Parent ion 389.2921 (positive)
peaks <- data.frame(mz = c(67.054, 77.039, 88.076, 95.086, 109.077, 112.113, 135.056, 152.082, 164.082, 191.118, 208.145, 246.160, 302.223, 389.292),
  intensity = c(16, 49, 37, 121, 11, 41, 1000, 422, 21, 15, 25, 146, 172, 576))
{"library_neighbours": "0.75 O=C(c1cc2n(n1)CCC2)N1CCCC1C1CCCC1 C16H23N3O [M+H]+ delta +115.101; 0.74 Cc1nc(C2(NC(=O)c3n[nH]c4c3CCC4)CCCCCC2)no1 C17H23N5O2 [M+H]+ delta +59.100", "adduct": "[M+H]+", "candidate_formulas": "C22H36N4O2 (+2.6 ppm), C17H34F2N8 (-6.8 ppm), C19H37F5N2 (-7.4 ppm); 19 CHNOPSFCl formulas within 10 ppm", "formula": "C22H36N4O2", "rdbe": "7", "smiles": "CC(C)(C)n1nc(C(=O)NCC2(N3CCOCC3)CCCCC2)cc1C1CC1", "instrument": "Bruker timsTOF Pro 2", "collision_energy": "20/40/60 eV combined", "ccs": "203.8"}
